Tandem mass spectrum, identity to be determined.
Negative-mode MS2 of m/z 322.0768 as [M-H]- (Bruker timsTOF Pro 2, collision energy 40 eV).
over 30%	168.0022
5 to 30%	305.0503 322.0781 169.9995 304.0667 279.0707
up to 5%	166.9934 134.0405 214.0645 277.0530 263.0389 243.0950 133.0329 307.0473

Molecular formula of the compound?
C15H15ClFN3O2
Structure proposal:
NC(=O)C1CCN(C(=O)c2[nH]c3ccc(F)cc3c2Cl)CC1
